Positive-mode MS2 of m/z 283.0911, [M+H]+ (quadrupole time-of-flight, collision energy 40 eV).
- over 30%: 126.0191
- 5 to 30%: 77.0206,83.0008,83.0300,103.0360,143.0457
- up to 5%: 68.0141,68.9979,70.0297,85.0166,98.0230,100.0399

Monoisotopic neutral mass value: 282.0827
Can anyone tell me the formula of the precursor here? C10H14F3N2O4+
For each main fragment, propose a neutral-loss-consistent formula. 126.0191 C5H4NO3+; 103.0360 C5H5F2+; 100.0399 C4H6NO2+; 98.0230 C4H4NO2+; 83.0300 C2H5F2O+; 70.0297 C3H4NO+
What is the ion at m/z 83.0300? C2H5F2O+
Neutral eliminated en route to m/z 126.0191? C5H10F3NO
Anyone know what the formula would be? C10H13F3N2O4
Calc. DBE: 4
Functional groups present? amide; alcohol; methoxy; trifluoromethyl
Identify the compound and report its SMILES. c1(C(=O)NC(CC)C(O)C(F)(F)F)cc(OC)no1
Identity: 3-methoxy-N-(1,1,1-trifluoro-2-hydroxypentan-3-yl)-1,2-oxazole-5-carboxamide
